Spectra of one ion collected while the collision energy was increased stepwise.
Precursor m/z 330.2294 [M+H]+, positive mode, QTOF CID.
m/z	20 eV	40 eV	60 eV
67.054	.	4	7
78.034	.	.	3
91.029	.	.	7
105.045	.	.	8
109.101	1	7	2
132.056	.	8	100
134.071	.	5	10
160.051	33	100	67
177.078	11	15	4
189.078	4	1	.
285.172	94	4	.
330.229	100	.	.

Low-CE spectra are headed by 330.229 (C18H28N5O+); high-CE spectra are headed by 132.056 (C7H6N3+).
- Identify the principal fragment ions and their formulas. 285.172 C16H21N4O+, 177.078 C8H9N4O+, 160.051 C8H6N3O+, 134.071 C7H8N3+, 132.056 C7H6N3+
- Molecular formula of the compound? C18H27N5O
- Structural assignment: CN(C)C(CNC(=O)c1cnc2c(c1)ncn2C)C1CCCCC1
